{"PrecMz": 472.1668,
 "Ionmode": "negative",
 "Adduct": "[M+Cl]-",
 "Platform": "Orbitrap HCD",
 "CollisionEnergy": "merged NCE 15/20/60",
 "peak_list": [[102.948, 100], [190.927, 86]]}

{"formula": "C22H24FN7O2"}
